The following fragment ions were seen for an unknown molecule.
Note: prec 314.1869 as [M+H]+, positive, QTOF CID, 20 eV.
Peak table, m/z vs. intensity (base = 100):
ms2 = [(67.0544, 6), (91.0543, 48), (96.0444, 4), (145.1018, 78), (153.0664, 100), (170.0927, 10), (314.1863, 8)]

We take [M+H]+, so the intact neutral weighs 314.1869 - 1.0073 = 313.1796 Da.
Elemental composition C18H23N3O2 (+1.9 ppm, RDBE 9), picked from 26 formulas within 10 ppm.
The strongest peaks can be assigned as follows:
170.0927 C7H12N3O2+, loss of C11H12
153.0664 C7H9N2O2+, loss of C11H15N
145.1018 C11H13+, loss of C7H11N3O2
91.0543 C7H7+, loss of C11H17N3O2; benzyl/tropylium
67.0544 C5H7+, loss of C13H17N3O2
The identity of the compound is C1(C(NCc2cn(C)c(=O)n(C)c2=O)c2ccccc2)CCC1, formula C18H23N3O2.
Chiral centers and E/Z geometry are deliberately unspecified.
